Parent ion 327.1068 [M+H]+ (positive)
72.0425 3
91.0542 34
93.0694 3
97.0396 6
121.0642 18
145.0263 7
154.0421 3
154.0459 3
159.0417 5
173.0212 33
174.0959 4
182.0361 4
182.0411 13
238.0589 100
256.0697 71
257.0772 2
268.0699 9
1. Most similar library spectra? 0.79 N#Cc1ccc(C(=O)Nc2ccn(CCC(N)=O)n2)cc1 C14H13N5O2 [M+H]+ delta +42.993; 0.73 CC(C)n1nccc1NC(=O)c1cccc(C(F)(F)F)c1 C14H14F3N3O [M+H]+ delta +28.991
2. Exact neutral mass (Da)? 326.0991
3. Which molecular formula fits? C14H13F3N4O2
4. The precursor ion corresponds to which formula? C14H14F3N4O2+
5. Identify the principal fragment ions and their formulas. 268.0699 C12H9F3N3O+; 256.0697 C11H9F3N3O+; 238.0589 C11H7F3N3+; 173.0212 C8H4F3O+; 154.0459 C8H6F2N+; 145.0263 C7H4F3+; 72.0425 C3H6NO+
6. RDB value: 9
7. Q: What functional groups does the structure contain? amide; benzene ring; pyrazole; trifluoromethyl
8. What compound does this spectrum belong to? N-[1-(2-carbamoylethyl)-1H-pyrazol-3-yl]-4-(trifluoromethyl)benzamide
9. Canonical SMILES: NC(=O)CCn1ccc(NC(=O)c2ccc(C(F)(F)F)cc2)n1
10. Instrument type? Bruker timsTOF Pro 2
11. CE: 40 eV
12. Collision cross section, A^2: 175.0
